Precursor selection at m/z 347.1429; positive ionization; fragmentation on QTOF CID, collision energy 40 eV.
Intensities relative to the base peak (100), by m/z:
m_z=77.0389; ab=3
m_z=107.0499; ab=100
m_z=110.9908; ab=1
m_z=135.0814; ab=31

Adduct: [M+H]+
Candidate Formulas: C18H22N2O3S (+1.5 ppm), C13H28FO5PS (-6.6 ppm), C15H18N6O4 (-9.6 ppm); 78 CHNOPSFCl formulas within 10 ppm
Formula: C18H22N2O3S
Fragments: 135.0814 C9H11O+; 107.0499 C7H7O+
Smiles: CCOc1ccc(CN(C)C(=O)CCNC(=O)c2ccsc2)cc1
